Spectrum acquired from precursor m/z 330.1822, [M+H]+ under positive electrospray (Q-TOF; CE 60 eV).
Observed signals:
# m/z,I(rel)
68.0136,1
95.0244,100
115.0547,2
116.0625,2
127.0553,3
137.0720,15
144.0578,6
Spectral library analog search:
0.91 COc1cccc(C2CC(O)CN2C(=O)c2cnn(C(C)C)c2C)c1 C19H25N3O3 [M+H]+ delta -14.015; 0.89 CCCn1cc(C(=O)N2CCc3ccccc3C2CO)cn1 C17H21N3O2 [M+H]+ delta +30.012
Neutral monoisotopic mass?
329.1739
Write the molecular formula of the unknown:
C18H23N3O3
Identify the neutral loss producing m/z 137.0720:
C11H15NO2
SMILES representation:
COc1cccc(C2CC(O)CN2C(=O)c2cn(C(C)C)cn2)c1
